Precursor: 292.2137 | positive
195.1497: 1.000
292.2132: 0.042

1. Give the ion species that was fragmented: [M+H]+
2. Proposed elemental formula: C15H25N5O
3. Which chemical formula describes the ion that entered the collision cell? C15H26N5O+
4. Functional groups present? urea, pyrrolidine
5. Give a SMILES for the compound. CCc1nncn1CCNC(=O)N1CCC2CCCCC21
6. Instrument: Bruker timsTOF Pro 2
7. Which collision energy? 20 eV
8. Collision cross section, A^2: 170.6
